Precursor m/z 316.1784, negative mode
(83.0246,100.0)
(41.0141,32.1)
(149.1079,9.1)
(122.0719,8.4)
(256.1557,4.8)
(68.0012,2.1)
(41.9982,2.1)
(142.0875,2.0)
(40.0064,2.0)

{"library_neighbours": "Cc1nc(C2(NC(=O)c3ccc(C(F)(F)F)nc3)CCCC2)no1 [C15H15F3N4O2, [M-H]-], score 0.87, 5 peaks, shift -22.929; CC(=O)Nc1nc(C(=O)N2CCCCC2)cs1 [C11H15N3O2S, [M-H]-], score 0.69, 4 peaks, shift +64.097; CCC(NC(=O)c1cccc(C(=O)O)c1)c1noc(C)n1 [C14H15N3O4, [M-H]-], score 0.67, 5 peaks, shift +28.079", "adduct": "[M-H]-", "neutral_mass": "317.1852", "candidate_formulas": "C8H25ClFN9O (+0.7 ppm), C16H23N5O2 (+1.6 ppm), C14H28N3O3P (-3.6 ppm), C15H28ClN3O2 (-4.2 ppm); 9 CHNOPSFCl formulas within 5 ppm", "formula": "C16H23N5O2", "precursor_ion": "C16H22N5O2-", "fragments": "256.1557 C14H18N5-, 149.1079 C9H13N2-, 122.0719 C6H8N3-, 83.0246 C3H3N2O-, 41.0141 CHN2-", "rdbe": "8", "smiles": "o1nc(C(C)(C)NC(=O)c2cc(C3CCCCC3)[nH]n2)nc1C", "instrument": "Orbitrap ID-X", "collision_energy": "NCE 60%"}
